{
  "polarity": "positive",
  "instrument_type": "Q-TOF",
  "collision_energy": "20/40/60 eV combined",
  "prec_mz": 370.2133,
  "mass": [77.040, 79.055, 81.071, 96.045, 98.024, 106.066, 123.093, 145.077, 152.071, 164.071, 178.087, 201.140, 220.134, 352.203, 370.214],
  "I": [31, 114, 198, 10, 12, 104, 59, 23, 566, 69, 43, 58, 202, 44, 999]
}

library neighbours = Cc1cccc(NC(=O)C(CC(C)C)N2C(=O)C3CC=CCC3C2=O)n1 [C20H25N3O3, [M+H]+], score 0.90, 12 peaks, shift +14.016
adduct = [M+H]+
candidate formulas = C15H33Cl2N5O (-0.5 ppm), C21H27N3O3 (+2.1 ppm), C15H28N7O2P (+4.9 ppm), C16H25F2N7O (-7.7 ppm); 46 CHNOPSFCl formulas within 10 ppm
formula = C21H27N3O3
fragments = 220.134 C13H18NO2+, 152.071 C8H10NO2+, 81.071 C6H9+
smiles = Cc1cccnc1CNC(=O)C(CC(C)C)N1C(=O)C2CC=CCC2C1=O
